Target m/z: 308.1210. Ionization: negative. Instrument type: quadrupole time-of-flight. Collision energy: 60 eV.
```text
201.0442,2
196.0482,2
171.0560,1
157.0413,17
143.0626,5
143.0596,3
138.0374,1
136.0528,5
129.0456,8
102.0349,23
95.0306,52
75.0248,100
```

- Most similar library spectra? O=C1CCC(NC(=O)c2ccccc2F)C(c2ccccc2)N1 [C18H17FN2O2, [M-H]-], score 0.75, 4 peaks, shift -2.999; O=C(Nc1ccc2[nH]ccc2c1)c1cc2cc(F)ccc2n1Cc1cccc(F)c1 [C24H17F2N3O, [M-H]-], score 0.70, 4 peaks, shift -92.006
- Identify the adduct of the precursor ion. [M-H]-
- Mass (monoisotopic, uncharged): 309.1277
- Formula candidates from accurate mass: C18H16FN3O (+1.7 ppm), C7H19ClF3N7O (-2.9 ppm), C7H18F3N5O5 (+7.4 ppm), C9H19F4N3O4 (-9.4 ppm); 33 CHNOPSFCl formulas within 10 ppm
- Which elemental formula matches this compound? C18H16FN3O
- Exercise: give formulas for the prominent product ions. 136.0528 C6H6N3O-, 102.0349 C7H4N-, 95.0306 C6H4F-
- Functional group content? amide; benzene ring; pyrazole; aryl fluoride
- SMILES: Cc1nn(-c2ccccc2)c(C)c1NC(=O)c1cccc(F)c1
